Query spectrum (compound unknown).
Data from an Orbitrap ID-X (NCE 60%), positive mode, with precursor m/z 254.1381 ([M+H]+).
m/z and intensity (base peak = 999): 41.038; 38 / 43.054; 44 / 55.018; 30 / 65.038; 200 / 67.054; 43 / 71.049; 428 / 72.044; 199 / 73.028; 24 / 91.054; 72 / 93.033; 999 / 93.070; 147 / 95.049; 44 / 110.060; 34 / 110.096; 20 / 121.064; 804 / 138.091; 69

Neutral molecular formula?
C13H19NO4
Give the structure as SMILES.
O=C(NC1C2CCC(C2)C1C(=O)O)C1CCCO1
